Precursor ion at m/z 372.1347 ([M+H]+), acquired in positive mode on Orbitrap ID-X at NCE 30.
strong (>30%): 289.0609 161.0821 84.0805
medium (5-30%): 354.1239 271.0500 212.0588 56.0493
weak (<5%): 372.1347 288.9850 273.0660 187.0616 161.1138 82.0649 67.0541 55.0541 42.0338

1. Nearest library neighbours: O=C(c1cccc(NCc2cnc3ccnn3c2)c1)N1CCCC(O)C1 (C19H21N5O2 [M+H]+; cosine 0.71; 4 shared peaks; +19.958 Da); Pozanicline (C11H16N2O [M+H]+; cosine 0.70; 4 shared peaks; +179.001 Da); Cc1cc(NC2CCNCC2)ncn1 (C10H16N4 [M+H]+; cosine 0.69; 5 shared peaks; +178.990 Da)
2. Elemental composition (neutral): C17H18ClN7O
3. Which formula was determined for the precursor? C17H19ClN7O+
4. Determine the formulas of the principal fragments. 354.1239 C17H17ClN7+; 289.0609 C12H10ClN6O+; 273.0660 C12H10ClN6+; 271.0500 C12H8ClN6+; 212.0588 C9H11ClN3O+; 161.0821 C8H9N4+; 84.0805 C5H10N+; 56.0493 C3H6N+
5. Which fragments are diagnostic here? 84.0805 = tetrahydropyridinium (piperidine type)
6. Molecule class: Carboxylic acid derivatives
7. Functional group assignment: amide, secondary amine, pyridine, piperidine, pyrazole, aryl chloride
8. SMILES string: O=C(Nc1cn[nH]c1-c1ccccn1)c1nn(C2CCNCC2)cc1Cl
